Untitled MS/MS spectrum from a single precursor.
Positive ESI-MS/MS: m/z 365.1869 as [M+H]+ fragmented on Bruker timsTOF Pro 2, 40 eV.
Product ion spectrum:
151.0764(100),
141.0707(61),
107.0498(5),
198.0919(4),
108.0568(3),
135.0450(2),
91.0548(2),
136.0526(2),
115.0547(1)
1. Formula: C22H24N2O3
2. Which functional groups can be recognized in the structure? methoxy; urea; benzene ring
3. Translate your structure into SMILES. COc1ccc(CNC(=O)N(C)Cc2ccc3ccccc3c2)cc1OC
4. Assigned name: 3-[(3,4-dimethoxyphenyl)methyl]-1-methyl-1-[(naphthalen-2-yl)methyl]urea
